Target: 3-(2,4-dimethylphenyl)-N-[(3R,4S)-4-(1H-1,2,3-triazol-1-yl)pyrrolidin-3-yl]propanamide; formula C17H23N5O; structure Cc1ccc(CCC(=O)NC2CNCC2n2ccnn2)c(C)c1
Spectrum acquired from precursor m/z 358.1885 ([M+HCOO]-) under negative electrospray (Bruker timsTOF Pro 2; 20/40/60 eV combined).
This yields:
ProductMz	int
81.0460	6
122.0726	8
124.0883	41
157.0659	8
159.0819	8
312.1836	100
Collision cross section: 187.3
